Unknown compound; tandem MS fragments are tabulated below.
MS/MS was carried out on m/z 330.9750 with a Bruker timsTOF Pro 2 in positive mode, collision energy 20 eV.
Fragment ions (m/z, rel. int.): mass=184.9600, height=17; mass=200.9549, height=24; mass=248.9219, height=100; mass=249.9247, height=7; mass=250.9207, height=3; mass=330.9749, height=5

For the [M+H]+ case the neutral comes to 330.9750 - 1.0073 = 329.9677 Da.
Elemental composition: C11H11BrN2O3S, +1.1 ppm, RDBE 7.
Annotated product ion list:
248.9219 C7H6BrO3S+, loss of C4H6N2
184.9600 C7H6BrO+, loss of C4H6N2O2S
Correct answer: COc1cc(Br)ccc1S(=O)(=O)n1ccc(C)n1 with formula C11H11BrN2O3S
